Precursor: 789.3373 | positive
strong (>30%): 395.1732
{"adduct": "[2M+H]+", "formula": "C21H22N4O4", "instrument": "Bruker timsTOF Pro 2", "collision_energy": "20 eV", "ccs": "276.7"}
